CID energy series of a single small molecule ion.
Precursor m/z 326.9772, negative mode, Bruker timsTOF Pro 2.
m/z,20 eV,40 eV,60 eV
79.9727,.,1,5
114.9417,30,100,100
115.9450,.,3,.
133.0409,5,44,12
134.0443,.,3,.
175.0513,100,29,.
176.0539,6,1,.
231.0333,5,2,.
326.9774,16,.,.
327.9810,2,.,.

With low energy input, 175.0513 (C9H7N2O2-) is the prominent product ion; with high energy input, 114.9417 (C4ClS-) is.
Identify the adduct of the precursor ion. [M-H]-
Which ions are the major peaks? 175.0513 C9H7N2O2-, 133.0409 C7H5N2O-, 114.9417 C4ClS-
What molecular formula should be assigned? C13H10Cl2N2O2S
Structure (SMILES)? CC(=O)Nc1cccc(NC(=O)c2cc(Cl)sc2Cl)c1
